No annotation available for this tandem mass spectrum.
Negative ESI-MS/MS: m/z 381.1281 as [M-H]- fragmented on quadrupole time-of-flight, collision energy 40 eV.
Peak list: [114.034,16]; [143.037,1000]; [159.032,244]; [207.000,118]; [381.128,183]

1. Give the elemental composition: C21H22N2O3S
2. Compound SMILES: c1(CC2CCCCN2S(=O)(=O)c2ccc3[nH]c(=O)ccc3c2)ccccc1
3. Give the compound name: 6-[(2-benzylpiperidin-1-yl)sulfonyl]-1,2-dihydroquinolin-2-one
